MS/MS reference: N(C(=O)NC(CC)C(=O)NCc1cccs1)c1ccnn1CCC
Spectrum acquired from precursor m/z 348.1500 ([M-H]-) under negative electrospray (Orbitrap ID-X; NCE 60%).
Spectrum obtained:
       ProductMz    INTENSITY [%]              ion
--------------------------------------------------
         41.9979               36             CNO-
         82.0402               32
         82.9953              100
         97.0034               10
        111.0554                7
        163.0863                2          C7H9N5-
        194.0143                5
        197.0740                8
